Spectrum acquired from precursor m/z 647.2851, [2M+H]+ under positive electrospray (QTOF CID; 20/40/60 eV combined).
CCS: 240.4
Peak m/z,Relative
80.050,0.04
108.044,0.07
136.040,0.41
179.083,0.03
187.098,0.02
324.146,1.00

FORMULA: C17H17N5O2
FRAGMENTS: 324.146 C17H18N5O2+, 136.040 C7H6NO2+, 108.044 C6H6NO+, 80.050 C5H6N+
RDBE: 12
SMILES: Cn1ccc(C(=O)N2CCN(c3cc(C#N)ccn3)CC2)cc1=O
